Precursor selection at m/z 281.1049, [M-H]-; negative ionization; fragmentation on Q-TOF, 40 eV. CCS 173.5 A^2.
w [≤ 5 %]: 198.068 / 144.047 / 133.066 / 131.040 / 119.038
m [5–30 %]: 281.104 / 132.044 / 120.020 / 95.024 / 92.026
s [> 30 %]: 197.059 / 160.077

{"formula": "C15H14N4O2", "smiles": "O=C(Nc1cnccn1)c1ccc(C(=O)NC2CC2)cc1"}
